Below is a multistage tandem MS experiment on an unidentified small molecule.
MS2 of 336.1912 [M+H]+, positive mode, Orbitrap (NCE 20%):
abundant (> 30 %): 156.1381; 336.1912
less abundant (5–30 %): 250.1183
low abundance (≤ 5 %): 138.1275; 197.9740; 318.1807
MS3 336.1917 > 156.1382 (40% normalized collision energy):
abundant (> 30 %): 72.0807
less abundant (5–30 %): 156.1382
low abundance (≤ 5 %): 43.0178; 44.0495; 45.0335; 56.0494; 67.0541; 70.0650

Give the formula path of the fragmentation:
C17H26N3O4+ -(C8H8N2O3)-> C9H18NO+
1. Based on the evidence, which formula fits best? C17H25N3O4
2. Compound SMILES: Cc1c(NC(=O)C(C)N2CCCC(C(C)O)C2)cccc1[N+](=O)[O-]
